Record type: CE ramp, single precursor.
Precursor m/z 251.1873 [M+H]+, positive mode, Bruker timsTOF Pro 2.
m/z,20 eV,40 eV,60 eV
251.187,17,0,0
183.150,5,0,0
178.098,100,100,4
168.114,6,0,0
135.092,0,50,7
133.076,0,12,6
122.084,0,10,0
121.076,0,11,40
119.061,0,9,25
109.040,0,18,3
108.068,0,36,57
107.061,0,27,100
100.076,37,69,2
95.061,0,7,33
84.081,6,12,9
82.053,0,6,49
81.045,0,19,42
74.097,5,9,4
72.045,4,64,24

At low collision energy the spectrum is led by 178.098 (C9H12N3O+); at high energy, 107.061 (C6H7N2+) takes over.
1. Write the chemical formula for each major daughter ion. 178.098 C9H12N3O+; 135.092 C8H11N2+; 133.076 C8H9N2+; 121.076 C7H9N2+; 119.061 C7H7N2+; 108.068 C6H8N2+; 107.061 C6H7N2+; 100.076 C5H10NO+
2. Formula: C13H22N4O
3. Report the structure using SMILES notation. CCN(CC)C(=O)N1CCCCC1c1ncc[nH]1
